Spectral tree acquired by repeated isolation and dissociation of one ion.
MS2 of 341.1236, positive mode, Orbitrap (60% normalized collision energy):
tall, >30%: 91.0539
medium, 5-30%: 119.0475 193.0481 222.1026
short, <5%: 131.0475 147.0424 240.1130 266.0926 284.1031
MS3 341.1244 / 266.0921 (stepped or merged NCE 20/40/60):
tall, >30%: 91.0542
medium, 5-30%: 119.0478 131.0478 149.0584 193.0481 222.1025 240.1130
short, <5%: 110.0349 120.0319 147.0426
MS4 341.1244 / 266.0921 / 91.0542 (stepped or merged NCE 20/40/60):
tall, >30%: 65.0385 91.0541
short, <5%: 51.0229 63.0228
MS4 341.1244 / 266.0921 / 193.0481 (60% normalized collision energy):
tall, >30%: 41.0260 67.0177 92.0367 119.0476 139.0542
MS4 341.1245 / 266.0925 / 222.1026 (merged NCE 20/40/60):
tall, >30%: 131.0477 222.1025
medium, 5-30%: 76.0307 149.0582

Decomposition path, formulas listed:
C17H17N4O4+, minus C2H5NO2 gives C15H12N3O2+, minus C8H5N3O2 gives C7H7+
C17H17N4O4+, minus C2H5NO2 gives C15H12N3O2+, minus CO2 gives C14H12N3+
Which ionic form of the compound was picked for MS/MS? [M+H]+. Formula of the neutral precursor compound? C17H16N4O4. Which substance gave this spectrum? Enarodustat. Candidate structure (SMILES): O=C(O)CNC(=O)c1c(=O)cc(CCc2ccccc2)n2[nH]cnc12.
